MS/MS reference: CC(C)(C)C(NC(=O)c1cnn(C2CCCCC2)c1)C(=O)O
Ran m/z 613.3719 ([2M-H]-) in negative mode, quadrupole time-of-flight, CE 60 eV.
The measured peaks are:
Peak m/z  Rel. Int.  label
67.0315  70  C3H3N2-
149.1085  365  C9H13N2-
235.1803  46
262.1923  372  C15H24N3O-
306.1826  999  C16H24N3O3-
Ion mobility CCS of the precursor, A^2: 246.4
